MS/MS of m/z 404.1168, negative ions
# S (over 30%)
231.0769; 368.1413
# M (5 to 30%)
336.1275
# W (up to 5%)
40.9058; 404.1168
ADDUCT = [M+Cl]-
FORMULA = C20H20FN3O3
FRAGMENTS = 368.1413 C20H19FN3O3-; 231.0769 C12H11N2O3-
SMILES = CNC(=O)c1cccc(NC(=O)C2CC(=O)N(c3ccc(F)c(C)c3)C2)c1
INSTRUMENT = Orbitrap ID-X
COLLISION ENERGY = NCE 20%
